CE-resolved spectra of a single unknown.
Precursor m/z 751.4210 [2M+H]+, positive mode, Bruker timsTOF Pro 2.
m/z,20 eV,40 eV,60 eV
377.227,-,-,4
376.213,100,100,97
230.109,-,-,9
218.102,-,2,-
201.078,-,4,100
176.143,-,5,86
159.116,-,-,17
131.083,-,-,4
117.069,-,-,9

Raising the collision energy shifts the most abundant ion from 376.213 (C22H26N5O+) to 201.078 (C10H9N4O+).
1. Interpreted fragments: 376.213 C22H26N5O+; 201.078 C10H9N4O+; 176.143 C12H18N+; 159.116 C12H15+
2. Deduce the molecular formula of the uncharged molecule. C22H25N5O
3. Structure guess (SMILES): CCc1ccc(C2CCN(C(=O)Nc3ccn(Cc4ccncc4)n3)C2)cc1
